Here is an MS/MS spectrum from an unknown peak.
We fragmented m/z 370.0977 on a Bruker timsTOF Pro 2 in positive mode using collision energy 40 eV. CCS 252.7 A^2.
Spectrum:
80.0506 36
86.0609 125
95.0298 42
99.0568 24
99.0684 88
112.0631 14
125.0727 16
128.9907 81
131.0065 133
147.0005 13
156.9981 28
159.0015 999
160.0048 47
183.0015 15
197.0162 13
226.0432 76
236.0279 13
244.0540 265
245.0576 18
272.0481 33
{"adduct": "[M+H]+", "neutral_mass": "369.0892", "precursor_ion": "C16H18ClFN3O4+", "formula": "C16H17ClFN3O4", "rdbe": "9", "groups": "amide; alcohol; benzene ring; pyrrolidine; aryl fluoride; aryl chloride", "smiles": "CCc1nnc(C2CC(O)CN2C(=O)COc2ccc(F)c(Cl)c2)o1"}
